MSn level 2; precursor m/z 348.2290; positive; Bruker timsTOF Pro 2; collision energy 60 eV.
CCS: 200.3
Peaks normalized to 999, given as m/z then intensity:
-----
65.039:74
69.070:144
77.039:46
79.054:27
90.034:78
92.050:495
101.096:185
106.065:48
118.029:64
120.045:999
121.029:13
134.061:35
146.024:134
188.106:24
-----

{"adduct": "[M+H]+", "formula": "C19H29N3O3", "smiles": "CCC(C)C(OC)C(=O)Nc1ccc(C(=O)N2CCN(C)CC2)cc1"}
